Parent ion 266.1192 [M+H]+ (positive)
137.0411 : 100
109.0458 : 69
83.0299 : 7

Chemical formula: C14H16FNO3. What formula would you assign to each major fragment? 137.0411 C8H6FO+; 109.0458 C7H6F+. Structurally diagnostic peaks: 109.0458 = fluorobenzyl. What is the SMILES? Cc1ccc(C(=O)N2CCC(C)(C(=O)O)C2)cc1F. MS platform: Bruker timsTOF Pro 2. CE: 40 eV. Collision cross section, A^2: 158.7.
